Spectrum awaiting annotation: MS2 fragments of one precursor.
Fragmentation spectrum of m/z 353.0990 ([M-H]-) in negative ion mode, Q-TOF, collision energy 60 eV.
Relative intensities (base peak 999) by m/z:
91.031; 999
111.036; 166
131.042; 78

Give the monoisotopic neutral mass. 354.1059
Product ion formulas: 131.042 C5H5F2N2-; 111.036 C5H4FN2-; 91.031 C5H3N2-
Formula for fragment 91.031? C5H3N2-
Which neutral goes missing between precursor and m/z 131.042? C11H11ClN2O
What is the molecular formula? C16H17ClF2N4O
Note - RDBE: 9
Moieties: amide; aniline nitrogen; benzene ring; pyrrolidine; pyrazole; aryl chloride
Top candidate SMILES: Cn1cc(C(=O)NC2CCN(c3ccc(Cl)cc3)C2)c(C(F)F)n1
Title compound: N-[1-(4-chlorophenyl)pyrrolidin-3-yl]-3-(difluoromethyl)-1-methyl-1H-pyrazole-4-carboxamide
